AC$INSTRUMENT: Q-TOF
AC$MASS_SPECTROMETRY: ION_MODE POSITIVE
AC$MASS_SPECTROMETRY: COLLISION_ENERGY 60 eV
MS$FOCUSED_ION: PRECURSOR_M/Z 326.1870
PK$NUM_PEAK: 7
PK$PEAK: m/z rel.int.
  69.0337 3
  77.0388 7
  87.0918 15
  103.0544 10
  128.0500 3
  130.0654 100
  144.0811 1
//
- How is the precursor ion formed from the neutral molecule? [M+H]+
- Predicted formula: C19H23N3O2
- Library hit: 1-(4-cyclopropanecarbonylpiperazin-1-yl)-3-(1H-indol-3-yl)propan-1-one
- Tentative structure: O=C(CCc1c[nH]c2ccccc12)N1CCN(C(=O)C2CC2)CC1
